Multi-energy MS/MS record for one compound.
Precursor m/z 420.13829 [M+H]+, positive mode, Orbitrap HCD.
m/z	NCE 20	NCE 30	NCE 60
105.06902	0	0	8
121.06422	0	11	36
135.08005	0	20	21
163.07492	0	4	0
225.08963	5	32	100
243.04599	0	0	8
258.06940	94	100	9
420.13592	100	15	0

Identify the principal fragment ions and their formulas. 258.06940 C13H12N3OS+; 135.08005 C9H11O+; 121.06422 C8H9O+. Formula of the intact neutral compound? C23H21N3O3S. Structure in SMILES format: COc1cccc(CCC(=O)Nc2ccc3c(c2)Sc2ncccc2C(=O)N3C)c1.
